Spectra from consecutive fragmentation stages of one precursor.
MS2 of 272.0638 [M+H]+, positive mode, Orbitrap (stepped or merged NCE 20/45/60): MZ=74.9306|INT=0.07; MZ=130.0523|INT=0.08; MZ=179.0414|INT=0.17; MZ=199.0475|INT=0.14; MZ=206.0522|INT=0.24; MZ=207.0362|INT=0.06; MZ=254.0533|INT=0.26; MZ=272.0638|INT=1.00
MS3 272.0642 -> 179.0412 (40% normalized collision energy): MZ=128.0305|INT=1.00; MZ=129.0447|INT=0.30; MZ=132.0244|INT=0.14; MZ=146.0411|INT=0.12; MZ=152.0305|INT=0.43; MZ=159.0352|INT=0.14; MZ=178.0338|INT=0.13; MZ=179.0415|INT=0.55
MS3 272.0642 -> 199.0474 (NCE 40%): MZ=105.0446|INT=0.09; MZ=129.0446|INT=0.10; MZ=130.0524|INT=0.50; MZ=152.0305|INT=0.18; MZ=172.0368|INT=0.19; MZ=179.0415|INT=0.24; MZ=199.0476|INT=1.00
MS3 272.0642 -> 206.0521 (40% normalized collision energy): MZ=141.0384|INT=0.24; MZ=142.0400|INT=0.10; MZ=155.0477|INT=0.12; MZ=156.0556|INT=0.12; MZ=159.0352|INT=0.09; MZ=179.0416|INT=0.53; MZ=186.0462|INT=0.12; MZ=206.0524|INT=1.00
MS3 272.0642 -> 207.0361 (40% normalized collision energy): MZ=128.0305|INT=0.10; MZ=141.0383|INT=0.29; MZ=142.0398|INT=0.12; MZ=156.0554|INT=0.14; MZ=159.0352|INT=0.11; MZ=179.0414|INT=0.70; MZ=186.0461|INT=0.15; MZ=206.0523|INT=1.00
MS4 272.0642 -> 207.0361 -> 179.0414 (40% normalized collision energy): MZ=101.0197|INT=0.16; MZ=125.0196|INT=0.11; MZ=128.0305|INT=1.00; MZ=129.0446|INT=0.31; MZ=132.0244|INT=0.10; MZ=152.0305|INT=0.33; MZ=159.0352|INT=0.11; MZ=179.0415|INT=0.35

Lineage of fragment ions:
C11H9F3N3O2+ -(CH3FO2)-> C10H6F2N3+
{"formula": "C11H8F3N3O2", "smiles": "n1c(C2CC2)cc(C(F)(F)F)n2ncc(C(=O)O)c12"}
